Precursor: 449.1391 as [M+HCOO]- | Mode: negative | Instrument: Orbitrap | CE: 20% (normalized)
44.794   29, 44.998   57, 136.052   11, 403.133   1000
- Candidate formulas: C20H24N2O5S (+0.8 ppm), C12H23ClF6N4O2 (-1.2 ppm), C13H30ClN4O4PS (-1.2 ppm), C15H22ClF5N4O (+1.7 ppm); 78 CHNOPSFCl formulas within 5 ppm
- Identify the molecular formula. C20H24N2O5S
- Elemental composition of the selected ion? C21H25N2O7S-
- Inferred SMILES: COc1ccc(CC(=O)Nc2cc(N3CCCS3(=O)=O)ccc2C)cc1OC
